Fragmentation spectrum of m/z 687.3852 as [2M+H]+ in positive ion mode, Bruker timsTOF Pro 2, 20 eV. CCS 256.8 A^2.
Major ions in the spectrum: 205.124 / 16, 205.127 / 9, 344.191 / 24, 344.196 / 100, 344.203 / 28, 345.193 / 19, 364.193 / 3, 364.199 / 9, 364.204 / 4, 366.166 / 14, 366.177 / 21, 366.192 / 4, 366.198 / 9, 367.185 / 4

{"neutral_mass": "343.1896", "formula": "C19H25N3O3", "fragments": "344.196 C19H26N3O3+, 205.124 C13H17O2+", "rdbe": "9", "smiles": "COc1cc(CNC(=O)Cn2cc(C)cn2)ccc1OC1CCCC1"}
